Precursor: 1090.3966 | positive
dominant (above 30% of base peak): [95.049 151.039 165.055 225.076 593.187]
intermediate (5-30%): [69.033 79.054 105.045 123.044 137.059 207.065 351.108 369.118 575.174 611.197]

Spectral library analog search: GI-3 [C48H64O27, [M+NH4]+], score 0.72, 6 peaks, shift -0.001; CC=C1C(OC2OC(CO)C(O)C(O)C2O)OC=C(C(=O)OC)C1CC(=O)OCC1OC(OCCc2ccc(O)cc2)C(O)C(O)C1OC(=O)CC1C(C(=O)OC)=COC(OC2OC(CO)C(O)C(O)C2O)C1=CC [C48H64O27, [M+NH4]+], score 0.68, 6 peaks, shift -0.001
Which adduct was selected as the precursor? [M+NH4]+
Suggest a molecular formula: C48H64O27
Precursor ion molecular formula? C48H68NO27+
Determine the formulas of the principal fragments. 593.187 C28H33O14+, 575.174 C28H31O13+, 369.118 C17H21O9+, 165.055 C9H9O3+, 95.049 C6H7O+
Biosynthetic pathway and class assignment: Terpenoids / Monoterpenoids / Secoiridoid monoterpenoids
Structure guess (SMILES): CC=C1C(OC2OC(CO)C(O)C(O)C2O)OC=C(C(=O)OC)C1CC(=O)OCC1OC(OCCc2ccc(O)cc2)C(OC(=O)CC2C(C(=O)OC)=COC(OC3OC(CO)C(O)C(O)C3O)C2=CC)C(O)C1O
Proposed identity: Oleonuezhenide
MS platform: Orbitrap ID-X
Collision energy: NCE 15/20/60 merged
